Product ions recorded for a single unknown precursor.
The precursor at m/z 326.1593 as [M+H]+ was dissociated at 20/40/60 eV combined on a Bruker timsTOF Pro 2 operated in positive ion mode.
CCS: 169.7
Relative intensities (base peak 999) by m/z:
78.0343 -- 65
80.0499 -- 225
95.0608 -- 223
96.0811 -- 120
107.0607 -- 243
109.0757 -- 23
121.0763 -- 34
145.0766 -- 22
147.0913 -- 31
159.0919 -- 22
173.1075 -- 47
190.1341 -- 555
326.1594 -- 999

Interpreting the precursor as [M+H]+ gives M = 326.1593 - 1.0073, i.e. 325.1520 Da.
Formula: C15H18F3N5, +1.8 ppm, RDBE 8 (one of 29 candidates at 10 ppm).
Diagnostic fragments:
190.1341 C11H16N3+, loss of C4H3F3N2
173.1075 C11H13N2+, loss of C4H6F3N3
147.0913 C9H11N2+, loss of C6H8F3N3
121.0763 C7H9N2+, loss of C8H10F3N3
107.0607 C6H7N2+, loss of C9H12F3N3
96.0811 C6H10N+, loss of C9H9F3N4
95.0608 C5H7N2+, loss of C10H12F3N3
80.0499 C5H6N+, loss of C10H13F3N4
78.0343 C5H4N+, loss of C10H15F3N4
Compound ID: 4-({3-[3-(trifluoromethyl)-1H-pyrazol-1-yl]piperidin-1-yl}methyl)pyridin-2-amine; molecular formula C15H18F3N5; SMILES n1c(C(F)(F)F)ccn1C1CCCN(Cc2ccnc(N)c2)C1
